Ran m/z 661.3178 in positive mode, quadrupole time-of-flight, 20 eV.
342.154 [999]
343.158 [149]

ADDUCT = [2M+Na]+
NEUTRAL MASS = 319.1644
FORMULA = C15H21N5O3
FRAGMENTS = 342.154 C15H21N5NaO3+
RDBE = 8
